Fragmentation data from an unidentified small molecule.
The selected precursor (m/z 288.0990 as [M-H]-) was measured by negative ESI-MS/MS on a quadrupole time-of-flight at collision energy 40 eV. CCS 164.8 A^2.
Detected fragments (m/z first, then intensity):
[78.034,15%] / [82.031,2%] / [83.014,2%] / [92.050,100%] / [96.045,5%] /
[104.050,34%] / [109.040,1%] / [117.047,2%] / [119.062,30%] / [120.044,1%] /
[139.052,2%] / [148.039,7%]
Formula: C14H15N3O4
Groups: carboxylic acid; amide; pyridine
Smiles: Cc1noc(C)c1C(=O)NC(Cc1ccncc1)C(=O)O
